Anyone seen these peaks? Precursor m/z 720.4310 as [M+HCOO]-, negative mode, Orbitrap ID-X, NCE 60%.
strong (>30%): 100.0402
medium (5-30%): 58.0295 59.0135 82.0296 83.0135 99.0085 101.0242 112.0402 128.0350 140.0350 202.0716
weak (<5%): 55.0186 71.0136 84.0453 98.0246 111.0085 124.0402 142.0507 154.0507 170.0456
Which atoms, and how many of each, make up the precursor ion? C39H62NO11-. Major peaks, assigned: 202.0716 C8H12NO5-; 140.0350 C6H6NO3-; 112.0402 C5H6NO2-; 101.0242 C4H5O3-; 100.0402 C4H6NO2-; 83.0135 C4H3O2-; 59.0135 C2H3O2-; 58.0295 C2H4NO-. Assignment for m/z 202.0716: C8H12NO5-. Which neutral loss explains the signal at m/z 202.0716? C31H50O6. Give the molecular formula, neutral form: C38H61NO9. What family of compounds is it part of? Prenol lipids / Terpene glycosides. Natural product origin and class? Terpenoids; Triterpenoids; Oleanane triterpenoids. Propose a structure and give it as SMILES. CC(=O)NC1C(OC2CCC3(C)C(CCC4(C)C3CC=C3C5CC(C)(C)CCC5(C(=O)O)C(O)CC34C)C2(C)C)OC(CO)C(O)C1O.
